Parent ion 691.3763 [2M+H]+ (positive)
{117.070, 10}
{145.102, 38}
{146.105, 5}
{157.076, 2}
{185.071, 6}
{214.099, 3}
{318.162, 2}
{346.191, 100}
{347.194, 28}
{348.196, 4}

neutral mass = 345.1841
formula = C22H23N3O
fragments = 346.191 C22H24N3O+, 185.071 C11H9N2O+, 145.102 C11H13+, 117.070 C9H9+
smiles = C1CC(c2ccc(CNC(=O)Cc3ccc(-n4cccn4)cc3)cc2)C1
instrument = Bruker timsTOF Pro 2
collision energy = 20/40/60 eV combined
ccs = 262.3
